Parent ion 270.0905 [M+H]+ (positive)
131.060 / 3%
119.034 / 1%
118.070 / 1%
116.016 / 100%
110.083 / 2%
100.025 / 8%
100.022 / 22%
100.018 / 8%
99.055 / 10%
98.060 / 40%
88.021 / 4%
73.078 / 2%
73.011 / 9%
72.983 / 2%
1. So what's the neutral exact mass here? 269.0834
2. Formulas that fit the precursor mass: C11H15N3O3S (-0.7 ppm), C14H11F4N (+1.7 ppm), C6H16ClN7OS (+2.5 ppm), C8H14ClF2N5O (-8.4 ppm), C9H12FN7S (-9.9 ppm); 27 CHNOPSFCl formulas within 10 ppm
3. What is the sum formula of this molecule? C11H15N3O3S
4. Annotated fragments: 116.016 C4H6NOS+, 100.025 C3H4N2O2+, 100.022 C4H6NS+, 99.055 C4H7N2O+, 98.060 C5H8NO+, 88.021 C3H6NS+
5. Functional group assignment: amide, lactam, piperazine, thiazole
6. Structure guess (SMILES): Cc1csc(=O)n1CCC(=O)N1CCNC(=O)C1
7. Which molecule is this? 4-[3-(4-methyl-2-oxo-2,3-dihydro-1,3-thiazol-3-yl)propanoyl]piperazin-2-one
8. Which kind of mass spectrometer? Bruker timsTOF Pro 2
9. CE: 60 eV
10. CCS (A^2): 160.6
